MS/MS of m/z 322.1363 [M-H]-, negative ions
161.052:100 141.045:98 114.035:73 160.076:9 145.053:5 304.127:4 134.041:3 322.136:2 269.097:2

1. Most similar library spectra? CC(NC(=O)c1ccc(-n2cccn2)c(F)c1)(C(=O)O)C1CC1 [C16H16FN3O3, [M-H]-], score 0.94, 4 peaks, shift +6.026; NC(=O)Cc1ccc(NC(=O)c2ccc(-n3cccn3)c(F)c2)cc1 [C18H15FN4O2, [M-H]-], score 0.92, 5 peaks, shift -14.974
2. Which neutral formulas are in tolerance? C11H20ClF2N7 (-0.3 ppm), C19H18FN3O (+0.6 ppm), C11H22F5N3S (-5.8 ppm), C9H22ClN9S (+8.8 ppm); 35 CHNOPSFCl formulas within 10 ppm
3. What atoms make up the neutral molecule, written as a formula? C19H18FN3O
4. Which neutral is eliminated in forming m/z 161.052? C10H11NO
5. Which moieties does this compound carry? amide; benzene ring; pyrazole; aryl fluoride
6. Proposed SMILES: CCc1cccc(C)c1NC(=O)c1ccc(-n2cccn2)c(F)c1
7. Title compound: N-(2-ethyl-6-methylphenyl)-3-fluoro-4-(1H-pyrazol-1-yl)benzamide
8. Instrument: Bruker timsTOF Pro 2
9. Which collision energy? 40 eV
10. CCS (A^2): 180.5
